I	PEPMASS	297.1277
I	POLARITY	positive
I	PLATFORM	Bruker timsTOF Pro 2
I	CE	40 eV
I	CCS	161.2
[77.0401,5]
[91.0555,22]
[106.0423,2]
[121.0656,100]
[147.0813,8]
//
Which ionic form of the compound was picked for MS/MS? [M+H]+
Monoisotopic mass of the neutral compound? 296.1195
Deduce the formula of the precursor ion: C14H21N2O3S+
What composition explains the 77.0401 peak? C6H5+
Proposed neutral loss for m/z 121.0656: C6H12N2O2S
What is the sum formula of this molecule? C14H20N2O3S
Structural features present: amide; methoxy; urea; thioether; benzene ring
Compound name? 3-ethyl-1-(2-{[(3-methoxyphenyl)methyl]sulfanyl}propanoyl)urea
Which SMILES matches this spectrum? S(Cc1cccc(OC)c1)C(C)C(=O)NC(=O)NCC
